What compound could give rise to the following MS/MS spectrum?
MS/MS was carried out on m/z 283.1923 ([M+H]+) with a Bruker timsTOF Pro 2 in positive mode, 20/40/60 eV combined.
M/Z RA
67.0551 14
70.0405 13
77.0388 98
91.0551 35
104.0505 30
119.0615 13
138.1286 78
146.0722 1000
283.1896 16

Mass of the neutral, [M+H]+ basis: 283.1923 - 1.0073 = 282.1850 Da
10 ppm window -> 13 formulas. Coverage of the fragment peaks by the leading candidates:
C17H22N4 +2.0 ppm, 100%
C7H20F2N10 +3.5 ppm, 80%
C16H27ClN2 -4.4 ppm, 96%
C16H27ClN2 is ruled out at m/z 70.0405, a fragment that C17H22N4 explains as C2H4N3+.
Best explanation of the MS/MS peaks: C17H22N4 (+2.0 ppm, RDBE 9).
Major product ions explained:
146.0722 C8H8N3+, loss of C9H15N
138.1286 C9H16N+, loss of C8H7N3
91.0551 C7H7+, loss of C10H16N4
77.0388 C6H5+, loss of C11H18N4; phenyl
Assign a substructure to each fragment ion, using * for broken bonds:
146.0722 *c1nncn1-c1ccccc1
138.1286 *CNCC1CCC2CC2C1
77.0388 *c1ccccc1
Name: ({bicyclo[4.1.0]heptan-3-yl}methyl)[(4-phenyl-4H-1,2,4-triazol-3-yl)methyl]amine; Formula: C17H22N4; SMILES: c1ccc(-n2cnnc2CNCC2CCC3CC3C2)cc1
